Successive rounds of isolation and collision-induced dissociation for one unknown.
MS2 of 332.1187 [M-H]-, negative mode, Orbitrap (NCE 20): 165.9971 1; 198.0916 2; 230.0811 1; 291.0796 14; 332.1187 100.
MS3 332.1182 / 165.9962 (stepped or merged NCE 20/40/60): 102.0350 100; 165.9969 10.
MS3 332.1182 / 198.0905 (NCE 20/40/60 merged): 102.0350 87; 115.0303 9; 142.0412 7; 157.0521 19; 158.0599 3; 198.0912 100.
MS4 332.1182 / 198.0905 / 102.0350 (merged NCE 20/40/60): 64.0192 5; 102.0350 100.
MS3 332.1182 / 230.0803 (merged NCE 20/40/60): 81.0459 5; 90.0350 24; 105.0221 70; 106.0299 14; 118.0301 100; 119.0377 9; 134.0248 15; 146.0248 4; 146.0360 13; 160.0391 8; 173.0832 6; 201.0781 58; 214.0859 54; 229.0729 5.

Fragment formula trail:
C15H18N5O2S-, minus C8H14N4 gives C7H4NO2S-
C15H18N5O2S-, minus C4H8NO2S gives C11H10N4-
FORMULA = C15H19N5O2S
SMILES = c1ccc(-c2nc(NCC=C)n[nH]2)cc1S(=O)(=O)N1CCCC1
NAME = N-(prop-2-en-1-yl)-5-[3-(pyrrolidine-1-sulfonyl)phenyl]-4H-1,2,4-triazol-3-amine
